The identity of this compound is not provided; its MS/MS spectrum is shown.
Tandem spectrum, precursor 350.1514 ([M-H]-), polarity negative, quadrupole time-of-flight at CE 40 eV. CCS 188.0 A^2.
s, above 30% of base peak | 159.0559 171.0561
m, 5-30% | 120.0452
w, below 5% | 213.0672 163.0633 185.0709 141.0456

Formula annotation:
C20H21N3O3
What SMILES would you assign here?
O=c1[nH]c(CCCC(=O)NCc2ccc(OC)cc2)nc2ccccc12
